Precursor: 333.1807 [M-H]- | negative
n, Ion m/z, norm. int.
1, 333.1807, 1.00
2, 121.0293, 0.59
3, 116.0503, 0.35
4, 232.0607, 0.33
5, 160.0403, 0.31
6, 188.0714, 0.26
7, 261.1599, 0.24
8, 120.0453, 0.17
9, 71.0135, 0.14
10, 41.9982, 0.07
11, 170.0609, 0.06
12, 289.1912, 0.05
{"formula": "C18H26N2O4", "name": "proglumide", "smiles": "CCCN(CCC)C(=O)C(CCC(=O)O)NC(=O)c1ccccc1", "instrument": "Orbitrap ID-X", "collision_energy": "merged NCE 20/30/60"}
